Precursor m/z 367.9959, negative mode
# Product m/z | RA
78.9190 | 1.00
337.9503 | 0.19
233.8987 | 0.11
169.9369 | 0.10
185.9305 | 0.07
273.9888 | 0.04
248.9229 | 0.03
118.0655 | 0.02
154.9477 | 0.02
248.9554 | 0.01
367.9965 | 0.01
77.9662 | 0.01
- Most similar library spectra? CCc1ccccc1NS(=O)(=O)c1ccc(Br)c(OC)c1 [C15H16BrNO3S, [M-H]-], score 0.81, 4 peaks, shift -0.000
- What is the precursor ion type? [M-H]-
- State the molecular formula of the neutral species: C15H16BrNO3S
- Exercise: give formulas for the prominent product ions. 337.9503 C13H9BrNO3S-; 248.9229 C7H6BrO3S-; 169.9369 C6H3BrO-; 78.9190 Br-
- Ring/double-bond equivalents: 8
- Contained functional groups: methoxy; sulfonamide; benzene ring; aryl bromide
- 2D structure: O(C)c1cc(S(=O)(=O)NC(C)c2ccccc2)ccc1Br
- Proper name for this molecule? 4-bromo-3-methoxy-N-(1-phenylethyl)benzene-1-sulfonamide
- MS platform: Bruker timsTOF Pro 2
- Collision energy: 40 eV
- Collision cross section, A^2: 173.2
